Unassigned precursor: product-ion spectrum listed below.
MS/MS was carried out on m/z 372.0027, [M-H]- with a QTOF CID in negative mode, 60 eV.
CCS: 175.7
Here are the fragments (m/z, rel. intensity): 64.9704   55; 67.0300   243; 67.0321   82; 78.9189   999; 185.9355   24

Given [M-H]-, one obtains M = 372.0027 + 1.0073 = 373.0100 Da.
Allowing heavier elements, C13H16BrN3O3S fits at +1.1 ppm (RDBE 7).
So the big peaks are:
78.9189 Br-, loss of C13H15N3O3S; bromide
67.0300 C3H3N2-, loss of C10H12BrNO3S
64.9704 HO2S-, loss of C13H14BrN3O
Fragment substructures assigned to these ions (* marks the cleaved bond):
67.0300 *n1ccnc1
Pretty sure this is COc1ccc(Br)cc1S(=O)(=O)NCCCn1ccnc1 - formula checks out as C13H16BrN3O3S.
